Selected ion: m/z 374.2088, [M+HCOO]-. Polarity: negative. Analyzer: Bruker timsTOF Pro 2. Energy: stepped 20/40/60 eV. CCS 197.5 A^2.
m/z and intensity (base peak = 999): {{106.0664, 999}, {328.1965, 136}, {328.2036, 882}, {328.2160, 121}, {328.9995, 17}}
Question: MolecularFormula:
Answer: C19H27N3O2
Question: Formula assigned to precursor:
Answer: C20H28N3O4-
Question: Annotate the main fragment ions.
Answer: 328.2036 C19H26N3O2-; 106.0664 C7H8N-
Question: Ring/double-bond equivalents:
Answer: 8
Question: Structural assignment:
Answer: CCC1CC1C(=O)N1CCC(NC(=O)Cc2cncc(C)c2)CC1
